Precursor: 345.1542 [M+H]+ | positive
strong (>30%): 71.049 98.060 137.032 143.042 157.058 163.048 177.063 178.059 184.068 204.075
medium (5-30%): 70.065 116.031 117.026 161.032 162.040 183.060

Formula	C15H19F3N4O2
Fragments	204.075 C8H9F3N3+; 163.048 C6H6F3N2+; 143.042 C6H5F2N2+; 98.060 C5H8NO+; 71.049 C4H7O+
Smiles	C(=O)(C1CCCO1)N1CCN(c2cc(C(F)(F)F)nc(C)n2)CC1
Instrument	Bruker timsTOF Pro 2
Collision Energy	60 eV
Ccs	179.5
